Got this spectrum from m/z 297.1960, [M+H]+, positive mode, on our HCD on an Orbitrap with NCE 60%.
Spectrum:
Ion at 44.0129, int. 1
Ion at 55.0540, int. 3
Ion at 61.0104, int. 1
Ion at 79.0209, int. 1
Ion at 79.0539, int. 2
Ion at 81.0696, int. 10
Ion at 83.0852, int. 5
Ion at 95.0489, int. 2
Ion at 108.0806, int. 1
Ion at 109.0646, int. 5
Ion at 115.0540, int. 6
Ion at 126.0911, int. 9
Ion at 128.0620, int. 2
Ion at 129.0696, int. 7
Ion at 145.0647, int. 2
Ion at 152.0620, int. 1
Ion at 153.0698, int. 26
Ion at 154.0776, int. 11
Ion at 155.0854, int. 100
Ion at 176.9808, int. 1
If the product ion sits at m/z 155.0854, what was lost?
C7H14N2O
Deduce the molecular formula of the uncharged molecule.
C19H24N2O
Double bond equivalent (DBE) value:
9
SMILES:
c1ccc2ccccc2c1C(C)NC(=O)C1CCCC1CN
